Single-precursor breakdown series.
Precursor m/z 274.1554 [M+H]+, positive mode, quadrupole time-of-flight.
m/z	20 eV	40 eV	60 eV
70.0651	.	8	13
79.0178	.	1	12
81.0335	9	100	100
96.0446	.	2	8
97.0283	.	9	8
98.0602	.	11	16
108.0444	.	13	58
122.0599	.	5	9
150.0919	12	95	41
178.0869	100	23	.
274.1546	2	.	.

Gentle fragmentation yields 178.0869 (C10H12NO2+) as the main ion, while stronger fragmentation makes 81.0335 (C5H5O+) the main ion.
{"fragments": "178.0869 C10H12NO2+, 150.0919 C9H12NO+, 108.0444 C6H6NO+, 98.0602 C5H8NO+, 81.0335 C5H5O+, 79.0178 C5H3O+, 70.0651 C4H8N+", "formula": "C15H19N3O2", "smiles": "Cc1cc(C)n(Cc2ccc(C(=O)N3CCCC3)o2)n1"}
